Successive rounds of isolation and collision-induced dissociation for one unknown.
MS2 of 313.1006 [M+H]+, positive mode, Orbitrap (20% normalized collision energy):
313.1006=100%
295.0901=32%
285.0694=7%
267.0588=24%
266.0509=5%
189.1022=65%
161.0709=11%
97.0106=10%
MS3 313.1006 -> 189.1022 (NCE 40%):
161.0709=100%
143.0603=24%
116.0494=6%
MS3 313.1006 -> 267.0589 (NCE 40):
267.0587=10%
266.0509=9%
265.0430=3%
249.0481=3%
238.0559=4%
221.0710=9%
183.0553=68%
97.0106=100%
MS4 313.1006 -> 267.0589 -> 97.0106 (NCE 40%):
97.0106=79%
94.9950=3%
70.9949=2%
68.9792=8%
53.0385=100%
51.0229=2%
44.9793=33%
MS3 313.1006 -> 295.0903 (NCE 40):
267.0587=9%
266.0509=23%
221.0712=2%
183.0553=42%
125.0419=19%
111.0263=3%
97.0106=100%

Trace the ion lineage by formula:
C17H17N2O2S+ -(C6H4OS)-> C11H13N2O+
C17H17N2O2S+ -(C2H6O)-> C15H11N2OS+ -(C10H6N2O)-> C5H5S+
C17H17N2O2S+ -(H2O)-> C17H15N2OS+
Give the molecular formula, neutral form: C17H16N2O2S. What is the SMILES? c1cc2cccc(NC(=O)Cc3cccs3)c2nc1OCC.
